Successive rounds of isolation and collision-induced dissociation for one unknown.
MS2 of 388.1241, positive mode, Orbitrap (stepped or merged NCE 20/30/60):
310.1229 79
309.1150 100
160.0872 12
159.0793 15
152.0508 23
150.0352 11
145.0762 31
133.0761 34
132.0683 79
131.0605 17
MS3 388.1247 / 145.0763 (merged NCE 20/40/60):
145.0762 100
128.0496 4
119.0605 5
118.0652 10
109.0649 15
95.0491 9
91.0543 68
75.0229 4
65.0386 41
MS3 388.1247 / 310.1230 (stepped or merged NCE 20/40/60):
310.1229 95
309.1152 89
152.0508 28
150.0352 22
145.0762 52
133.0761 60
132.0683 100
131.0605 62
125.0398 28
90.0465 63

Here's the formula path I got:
C18H19FN5O2S+, minus CH4NOS gives C17H15FN4O+
Ionized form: [M+H]+
Chemical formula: C18H18FN5O2S
Q: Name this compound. Atuveciclib
Any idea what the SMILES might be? COc1cc(F)ccc1-c1ncnc(Nc2cccc(CS(C)(=N)=O)c2)n1
